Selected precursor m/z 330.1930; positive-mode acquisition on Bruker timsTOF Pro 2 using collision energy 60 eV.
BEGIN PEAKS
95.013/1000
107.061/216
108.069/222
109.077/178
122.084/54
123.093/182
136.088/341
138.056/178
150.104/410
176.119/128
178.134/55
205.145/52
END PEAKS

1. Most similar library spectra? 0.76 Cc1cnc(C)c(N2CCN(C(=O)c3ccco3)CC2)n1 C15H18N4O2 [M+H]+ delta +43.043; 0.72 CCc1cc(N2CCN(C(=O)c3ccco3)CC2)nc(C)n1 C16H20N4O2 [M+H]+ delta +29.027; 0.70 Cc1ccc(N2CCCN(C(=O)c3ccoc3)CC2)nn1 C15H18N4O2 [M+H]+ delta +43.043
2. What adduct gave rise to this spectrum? [M+H]+
3. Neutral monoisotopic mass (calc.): 329.1852
4. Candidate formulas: C9H25ClFN9O (+0.8 ppm), C17H23N5O2 (+1.7 ppm), C14H29F2NO3S (+6.4 ppm); 26 CHNOPSFCl formulas within 10 ppm
5. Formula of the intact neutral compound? C17H23N5O2
6. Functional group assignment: amide; tertiary amine; piperazine; furan; pyrimidine
7. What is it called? N-{2-[4-(2,6-dimethylpyrimidin-4-yl)piperazin-1-yl]ethyl}furan-2-carboxamide
8. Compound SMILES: Cc1cc(N2CCN(CCNC(=O)c3ccco3)CC2)nc(C)n1
